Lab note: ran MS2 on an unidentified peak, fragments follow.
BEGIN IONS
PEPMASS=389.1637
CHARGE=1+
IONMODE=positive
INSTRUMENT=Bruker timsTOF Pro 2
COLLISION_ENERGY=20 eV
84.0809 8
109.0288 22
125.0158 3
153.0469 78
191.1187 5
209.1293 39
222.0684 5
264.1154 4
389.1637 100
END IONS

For [M+H]+ the neutral molecule weighs 389.1637 - 1.0073 = 388.1564.
113 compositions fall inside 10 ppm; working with C21H25ClN2O3 (+2.7 ppm; RDBE 10).
Sub-formulas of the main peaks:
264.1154 C15H19ClNO+, loss of C6H7NO2
222.0684 C12H13ClNO+, loss of C9H13NO2
209.1293 C11H17N2O2+, loss of C10H9ClO
191.1187 C11H15N2O+, loss of C10H11ClO2
153.0469 C9H10Cl+, loss of C12H16N2O3
109.0288 C6H5O2+, loss of C15H21ClN2O
84.0809 C5H10N+, loss of C16H16ClNO3; tetrahydropyridinium (piperidine type)
Substructure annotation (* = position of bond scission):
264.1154 *C1CCN(C(=O)C(C)(C)c2cccc(Cl)c2)CC1
209.1293 *N1CCC(NC(=O)c2ccoc2C)CC1
153.0469 *C(C)(C)c1cccc(Cl)c1
109.0288 *C(=O)c1ccoc1C
The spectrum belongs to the C21H25ClN2O3 compound Cc1occc1C(=O)NC1CCN(C(=O)C(C)(C)c2cccc(Cl)c2)CC1.
